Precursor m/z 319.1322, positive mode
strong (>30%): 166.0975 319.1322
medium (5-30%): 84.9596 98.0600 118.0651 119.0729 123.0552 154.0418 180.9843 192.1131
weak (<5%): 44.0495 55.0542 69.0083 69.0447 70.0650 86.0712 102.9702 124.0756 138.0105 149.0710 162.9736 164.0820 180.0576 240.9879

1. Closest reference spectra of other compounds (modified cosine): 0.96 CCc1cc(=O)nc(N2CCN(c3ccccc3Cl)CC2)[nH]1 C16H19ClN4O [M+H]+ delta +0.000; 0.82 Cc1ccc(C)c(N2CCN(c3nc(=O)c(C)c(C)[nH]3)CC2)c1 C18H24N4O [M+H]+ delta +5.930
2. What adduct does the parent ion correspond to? [M+H]+
3. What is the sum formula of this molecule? C16H19ClN4O
4. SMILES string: N1(c2cccc(Cl)c2)CCN(c2nc(=O)c(C)c(C)[nH]2)CC1
5. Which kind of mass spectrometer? Orbitrap ID-X
6. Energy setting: merged NCE 20/45/60
